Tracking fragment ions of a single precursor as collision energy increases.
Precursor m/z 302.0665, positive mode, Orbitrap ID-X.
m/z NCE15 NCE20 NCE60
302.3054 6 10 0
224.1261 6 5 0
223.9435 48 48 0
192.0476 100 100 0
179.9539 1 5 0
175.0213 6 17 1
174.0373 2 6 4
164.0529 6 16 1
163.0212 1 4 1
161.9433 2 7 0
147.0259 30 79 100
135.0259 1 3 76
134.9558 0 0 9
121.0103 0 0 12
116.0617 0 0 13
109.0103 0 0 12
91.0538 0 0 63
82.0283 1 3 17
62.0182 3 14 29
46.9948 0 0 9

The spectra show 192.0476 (C10H10NOS+) as the strongest signal at low energy, with 147.0259 (C9H7S+) taking its place at high energy.
Q: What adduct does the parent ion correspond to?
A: [M+H]+
Q: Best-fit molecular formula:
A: C16H15NOS2
Q: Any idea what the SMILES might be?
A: O=C1NCCC1(Sc1ccccc1)Sc1ccccc1
